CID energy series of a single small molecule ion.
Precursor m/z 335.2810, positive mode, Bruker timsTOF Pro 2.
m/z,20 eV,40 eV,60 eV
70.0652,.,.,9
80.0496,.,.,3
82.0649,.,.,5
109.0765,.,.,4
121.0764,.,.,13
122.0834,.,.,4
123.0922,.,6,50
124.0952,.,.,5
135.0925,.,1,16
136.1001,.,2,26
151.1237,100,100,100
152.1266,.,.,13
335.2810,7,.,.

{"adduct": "[M+H]+", "formula": "C19H34N4O", "smiles": "CCc1nn(C)c(CC)c1CN1CCCC(CC(C)(C)C(N)=O)C1"}
